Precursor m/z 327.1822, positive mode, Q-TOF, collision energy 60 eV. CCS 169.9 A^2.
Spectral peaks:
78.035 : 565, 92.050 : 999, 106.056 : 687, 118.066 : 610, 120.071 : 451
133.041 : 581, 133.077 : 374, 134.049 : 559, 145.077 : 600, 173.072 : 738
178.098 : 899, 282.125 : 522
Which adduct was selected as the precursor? [M+H]+. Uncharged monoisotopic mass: 326.1743. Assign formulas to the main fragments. 178.098 C9H12N3O+, 173.072 C10H9N2O+, 145.077 C9H9N2+, 134.049 C7H6N2O+, 133.041 C7H5N2O+, 118.066 C8H8N+, 92.050 C6H6N+, 78.035 C5H4N+. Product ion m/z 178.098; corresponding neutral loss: C9H11NO. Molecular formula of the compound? C18H22N4O2. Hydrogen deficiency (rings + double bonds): 10. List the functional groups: amide; aniline nitrogen; pyridine; pyrrolidine. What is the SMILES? c1(C(=O)NCC)ccc(N2CCC(OCc3ccncc3)C2)nc1.
